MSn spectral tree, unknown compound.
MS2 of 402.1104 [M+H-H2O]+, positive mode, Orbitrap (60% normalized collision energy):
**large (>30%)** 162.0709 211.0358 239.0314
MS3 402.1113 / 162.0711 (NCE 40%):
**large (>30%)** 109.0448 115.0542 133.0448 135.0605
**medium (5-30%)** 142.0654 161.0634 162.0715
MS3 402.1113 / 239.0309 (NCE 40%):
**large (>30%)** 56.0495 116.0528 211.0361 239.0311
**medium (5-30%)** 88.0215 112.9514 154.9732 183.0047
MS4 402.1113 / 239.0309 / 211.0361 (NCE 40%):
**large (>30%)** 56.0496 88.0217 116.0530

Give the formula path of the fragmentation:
C20H21FN3OS2+, minus C10H12N2OS2 gives C10H9FN+
C20H21FN3OS2+, minus C10H10FN gives C10H11N2OS2+, minus CO gives C9H11N2S2+
1. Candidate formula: C20H22FN3O2S2
2. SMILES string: CCN(CC)c1nc2sc(C(=O)N3CCC(O)(c4ccc(F)cc4)C3)cc2s1
